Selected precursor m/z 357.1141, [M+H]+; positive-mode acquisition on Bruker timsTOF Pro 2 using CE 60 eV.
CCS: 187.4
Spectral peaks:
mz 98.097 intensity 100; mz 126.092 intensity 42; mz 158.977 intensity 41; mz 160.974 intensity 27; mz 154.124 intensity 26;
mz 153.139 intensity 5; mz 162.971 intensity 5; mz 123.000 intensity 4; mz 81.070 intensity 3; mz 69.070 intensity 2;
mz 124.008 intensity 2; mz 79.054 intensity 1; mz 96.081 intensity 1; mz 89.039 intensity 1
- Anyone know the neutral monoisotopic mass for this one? 356.1058
- Assigned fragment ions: 158.977 C7H5Cl2+; 154.124 C9H16NO+; 153.139 C9H17N2+; 126.092 C7H12NO+; 98.097 C6H12N+
- Give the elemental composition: C17H22Cl2N2O2
- 2D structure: O=C(Cc1ccc(Cl)c(Cl)c1)NCCCN1CCCCCC1=O
